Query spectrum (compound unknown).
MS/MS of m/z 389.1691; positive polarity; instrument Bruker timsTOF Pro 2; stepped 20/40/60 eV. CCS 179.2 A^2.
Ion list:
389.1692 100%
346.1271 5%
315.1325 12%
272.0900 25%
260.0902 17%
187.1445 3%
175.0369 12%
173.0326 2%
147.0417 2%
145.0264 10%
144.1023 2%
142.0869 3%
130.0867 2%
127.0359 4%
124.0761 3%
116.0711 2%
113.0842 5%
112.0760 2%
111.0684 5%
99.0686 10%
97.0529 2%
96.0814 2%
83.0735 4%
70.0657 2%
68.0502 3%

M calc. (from [M+H]+): 389.1691 - 1.0073 = 388.1618 Da
108 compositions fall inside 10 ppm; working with C18H23F3N2O4 (+2.1 ppm; RDBE 7).
Consistent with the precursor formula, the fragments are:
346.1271 C16H19F3NO4+, loss of C2H5N
315.1325 C15H18F3N2O2+, loss of C3H6O2
272.0900 C13H13F3NO2+, loss of C5H11NO2
260.0902 C12H13F3NO2+, loss of C6H11NO2
175.0369 C8H6F3O+, loss of C10H18N2O3
145.0264 C7H4F3+, loss of C11H20N2O4
113.0842 C6H11NO+, loss of C12H13F3NO3
111.0684 C6H9NO+, loss of C12H15F3NO3
99.0686 C5H9NO+, loss of C13H15F3NO3
Cleaved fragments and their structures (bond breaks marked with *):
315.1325 *CN1CCCN(C(=O)COc2cccc(C(F)(F)F)c2)CC1
175.0369 *COc1cccc(C(F)(F)F)c1
145.0264 *c1cccc(C(F)(F)F)c1
The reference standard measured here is ethyl 2-(4-{2-[3-(trifluoromethyl)phenoxy]acetyl}-1,4-diazepan-1-yl)acetate, C18H23F3N2O4, CCOC(=O)CN1CCCN(C(=O)COc2cccc(C(F)(F)F)c2)CC1.
